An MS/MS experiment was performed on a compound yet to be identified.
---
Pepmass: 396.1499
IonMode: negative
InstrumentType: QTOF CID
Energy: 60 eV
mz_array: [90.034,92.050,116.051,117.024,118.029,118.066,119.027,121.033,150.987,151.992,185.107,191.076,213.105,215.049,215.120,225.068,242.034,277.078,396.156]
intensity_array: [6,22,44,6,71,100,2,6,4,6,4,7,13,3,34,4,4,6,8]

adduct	[M-H]-
fragments	118.066 C8H8N-; 118.029 C7H4NO-; 116.051 C8H6N-
formula	C22H24ClN3O2
name	N-[3-chloro-4-(2-methylpiperidine-1-carbonyl)phenyl]-1-(pyridin-2-yl)cyclopropane-1-carboxamide
smiles	CC1CCCCN1C(=O)c1ccc(NC(=O)C2(c3ccccn3)CC2)cc1Cl
